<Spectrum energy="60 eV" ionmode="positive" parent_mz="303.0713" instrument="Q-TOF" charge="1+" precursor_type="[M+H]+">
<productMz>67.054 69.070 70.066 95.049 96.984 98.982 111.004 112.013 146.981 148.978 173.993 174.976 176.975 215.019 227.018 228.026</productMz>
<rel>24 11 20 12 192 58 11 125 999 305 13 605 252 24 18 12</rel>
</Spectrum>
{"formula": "C13H13ClF2N2O2", "smiles": "O=C1CCCC(CNC(=O)c2cc(F)c(Cl)cc2F)N1"}
